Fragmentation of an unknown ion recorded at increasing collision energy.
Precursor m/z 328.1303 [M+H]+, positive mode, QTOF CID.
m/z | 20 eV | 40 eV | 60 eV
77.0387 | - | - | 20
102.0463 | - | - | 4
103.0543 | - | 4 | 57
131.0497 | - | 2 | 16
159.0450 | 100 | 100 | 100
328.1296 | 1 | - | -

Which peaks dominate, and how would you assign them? 159.0450 C10H7O2+, 131.0497 C9H7O+, 103.0543 C8H7+, 77.0387 C6H5+. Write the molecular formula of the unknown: C17H17N3O4. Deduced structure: Cc1nc(C2COCCN2C(=O)c2c(C)oc3ccccc23)no1.
